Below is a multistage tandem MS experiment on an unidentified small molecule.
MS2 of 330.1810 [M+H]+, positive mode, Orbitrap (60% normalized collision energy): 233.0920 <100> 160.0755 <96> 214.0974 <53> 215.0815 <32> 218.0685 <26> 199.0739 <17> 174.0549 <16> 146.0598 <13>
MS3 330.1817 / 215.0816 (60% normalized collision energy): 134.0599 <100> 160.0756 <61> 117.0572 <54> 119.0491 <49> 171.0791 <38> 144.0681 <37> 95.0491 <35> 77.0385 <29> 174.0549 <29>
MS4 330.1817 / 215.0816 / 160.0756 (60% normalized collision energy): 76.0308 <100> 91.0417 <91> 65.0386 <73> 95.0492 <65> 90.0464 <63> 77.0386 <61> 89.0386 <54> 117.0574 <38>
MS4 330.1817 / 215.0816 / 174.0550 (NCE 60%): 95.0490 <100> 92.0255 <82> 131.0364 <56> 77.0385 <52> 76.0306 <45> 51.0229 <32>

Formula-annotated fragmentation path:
C18H24N3O3+, minus C6H13NO gives C12H11N2O2+, minus C2HNO gives C10H10NO+
C18H24N3O3+, minus C6H13NO gives C12H11N2O2+, minus C2H3N gives C10H8NO2+
{"formula": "C18H23N3O3", "smiles": "COc1cccc(-c2nc(C(=O)N3CCOCC3(C)C)c(C)[nH]2)c1"}
